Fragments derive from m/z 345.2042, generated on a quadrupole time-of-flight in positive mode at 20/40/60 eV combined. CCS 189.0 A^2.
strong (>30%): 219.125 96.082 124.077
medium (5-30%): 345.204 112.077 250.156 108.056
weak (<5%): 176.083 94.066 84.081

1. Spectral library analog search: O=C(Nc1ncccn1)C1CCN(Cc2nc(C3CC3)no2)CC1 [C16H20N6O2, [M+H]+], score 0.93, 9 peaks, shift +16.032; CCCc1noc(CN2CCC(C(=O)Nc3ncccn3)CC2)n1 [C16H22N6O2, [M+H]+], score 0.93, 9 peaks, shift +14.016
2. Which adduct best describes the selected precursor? [M+H]+
3. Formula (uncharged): C17H24N6O2
4. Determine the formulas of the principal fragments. 250.156 C13H20N3O2+; 219.125 C11H15N4O+; 176.083 C9H10N3O+; 124.077 C7H10NO+; 112.077 C6H10NO+; 108.056 C5H6N3+; 96.082 C6H10N+
5. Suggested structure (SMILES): CC(C)(C)c1noc(CN2CCC(C(=O)Nc3ncccn3)CC2)n1
